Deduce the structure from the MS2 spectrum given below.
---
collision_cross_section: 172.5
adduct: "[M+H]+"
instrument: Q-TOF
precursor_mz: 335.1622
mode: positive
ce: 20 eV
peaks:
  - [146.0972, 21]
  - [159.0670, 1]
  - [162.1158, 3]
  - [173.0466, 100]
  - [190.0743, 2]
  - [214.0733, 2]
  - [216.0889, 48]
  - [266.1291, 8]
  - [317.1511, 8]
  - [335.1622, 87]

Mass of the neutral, [M+H]+ basis: 335.1622 - 1.0073 = 334.1549 Da
48 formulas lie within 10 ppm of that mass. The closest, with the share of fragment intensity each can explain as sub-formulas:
C15H19FN6O2 -1.3 ppm, 91%
C18H18N6O +2.1 ppm, 95%
C15H22N6OS -8.0 ppm, 91%
C18H18N6O was retained as the molecular formula: +2.1 ppm, RDBE 13, best fragment agreement.
Fragment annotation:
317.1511 C18H17N6+, loss of water (H2O)
266.1291 C16H16N3O+, loss of C2H3N3
216.0889 C10H10N5O+, loss of C8H9N
173.0466 C8H5N4O+, loss of C10H14N2
146.0972 C10H12N+, loss of C8H7N5O
Everything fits CN1CCN(C(=O)c2cccnc2-n2cncn2)Cc2ccccc21, a C18H18N6O molecule.
